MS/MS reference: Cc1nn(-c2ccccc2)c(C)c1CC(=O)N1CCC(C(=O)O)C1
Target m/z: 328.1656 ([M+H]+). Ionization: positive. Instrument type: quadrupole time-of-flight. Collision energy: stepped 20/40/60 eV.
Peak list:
[328.1664,1000] [C18H22N3O3+] [185.1085,708] [C12H13N2+] [144.0816,129] [213.1031,62] [C13H13N2O+] [143.0740,54]
[130.0658,34] [168.0812,27] [C12H10N+] [118.0662,25] [170.0864,23] [C11H10N2+] [169.0776,20] [C11H9N2+]
Collision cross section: 182.3
